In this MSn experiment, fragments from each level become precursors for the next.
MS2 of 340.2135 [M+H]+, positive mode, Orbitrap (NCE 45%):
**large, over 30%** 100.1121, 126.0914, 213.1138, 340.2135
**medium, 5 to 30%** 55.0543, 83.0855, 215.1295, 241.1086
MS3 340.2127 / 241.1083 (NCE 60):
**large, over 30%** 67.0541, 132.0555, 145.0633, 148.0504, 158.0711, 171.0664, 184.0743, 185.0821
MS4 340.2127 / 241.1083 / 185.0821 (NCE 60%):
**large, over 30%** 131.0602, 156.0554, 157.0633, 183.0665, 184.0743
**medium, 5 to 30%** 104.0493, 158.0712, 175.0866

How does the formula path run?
C19H26N5O+, minus C6H13N gives C13H13N4O+, minus C3H4O gives C10H9N4+
Question: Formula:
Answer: C19H25N5O
Question: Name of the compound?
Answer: 3-(3-METHYLPIPERIDINE-1-CARBONYL)-1-{PYRIDO[2,3-B]PYRAZIN-7-YL}PIPERIDINE
Question: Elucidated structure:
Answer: CC1CCCN(C(=O)C2CCCN(c3cnc4nccnc4c3)C2)C1
